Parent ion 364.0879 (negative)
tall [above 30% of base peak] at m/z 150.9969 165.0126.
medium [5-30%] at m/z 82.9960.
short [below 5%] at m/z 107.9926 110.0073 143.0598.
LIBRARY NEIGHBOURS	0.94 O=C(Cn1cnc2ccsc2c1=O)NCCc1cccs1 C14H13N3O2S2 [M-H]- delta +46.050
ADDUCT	[M-H]-
FORMULA	C18H15N5O2S
PRECURSOR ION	C18H14N5O2S-
FRAGMENTS	165.0126 C7H5N2OS-, 150.9969 C6H3N2OS-
NAME	2-{4-oxo-3H,4H-thieno[2,3-d]pyrimidin-3-yl}-N-[(1-phenyl-1H-pyrazol-4-yl)methyl]acetamide
SMILES	O=C(Cn1cnc2sccc2c1=O)NCc1cnn(-c2ccccc2)c1
INSTRUMENT	Bruker timsTOF Pro 2
COLLISION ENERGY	40 eV
CCS	187.3
